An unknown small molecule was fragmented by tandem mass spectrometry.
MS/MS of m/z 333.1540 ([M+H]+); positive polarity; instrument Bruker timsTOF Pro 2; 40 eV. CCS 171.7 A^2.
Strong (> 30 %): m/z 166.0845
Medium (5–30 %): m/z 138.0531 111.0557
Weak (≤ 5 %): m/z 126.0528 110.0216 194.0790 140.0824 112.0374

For [M+H]+ the neutral molecule weighs 333.1540 - 1.0073 = 332.1467.
At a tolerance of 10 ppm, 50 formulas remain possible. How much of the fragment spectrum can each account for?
C14H19F3N4O2 +2.1 ppm, 100%
C12H16N10O2 +2.9 ppm, 100%
C16H20N4O4 -5.2 ppm, 100%
The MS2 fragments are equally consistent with C14H19F3N4O2 and with C12H16N10O2; C14H19F3N4O2 is the formula (+2.1 ppm, RDBE 6).
Here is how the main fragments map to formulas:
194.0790 C8H11F3NO+, loss of C6H9N3O
166.0845 C7H11F3N+, loss of C7H9N3O2
140.0824 C6H10N3O+, loss of C8H10F3NO
138.0531 C5H7F3N+, loss of C9H13N3O2
126.0528 C4H7F3N+, loss of C10H13N3O2
111.0557 C5H7N2O+, loss of C9H13F3N2O
110.0216 C3H3F3N+, loss of C11H17N3O2
Substructures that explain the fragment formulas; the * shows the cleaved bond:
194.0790 *C(=O)C1CCCN(CC(F)(F)F)C1
166.0845 *C1CCCN(CC(F)(F)F)C1
140.0824 *NCc1nnc(C2CC2)o1
111.0557 *c1nnc(C2CC2)o1
The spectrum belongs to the C14H19F3N4O2 compound O=C(NCc1nnc(C2CC2)o1)C1CCCN(CC(F)(F)F)C1.
